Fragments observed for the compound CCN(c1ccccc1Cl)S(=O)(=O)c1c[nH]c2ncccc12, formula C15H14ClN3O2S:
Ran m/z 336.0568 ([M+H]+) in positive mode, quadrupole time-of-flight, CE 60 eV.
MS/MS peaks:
118.053 100
140.026 42
91.042 32
133.040 9
117.045 6
77.039 5
78.034 2
CCS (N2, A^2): 172.1
